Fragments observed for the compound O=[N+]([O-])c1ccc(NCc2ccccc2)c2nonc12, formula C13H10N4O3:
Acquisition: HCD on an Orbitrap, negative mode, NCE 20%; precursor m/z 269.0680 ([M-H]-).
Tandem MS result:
45.9930;33 "NO2-",116.0250;100 "C6H2N3-",118.0407;8 "C6H4N3-",148.0149;41 "C6H2N3O2-",167.0610;9,178.0127;57 "C6H2N4O3-",192.0561;7,205.0638;6 "C13H7N3-",
206.0717;9 "C13H8N3-",209.0714;7 "C13H9N2O-",222.0665;36 "C13H8N3O-",269.0670;60 "C13H9N4O3-"
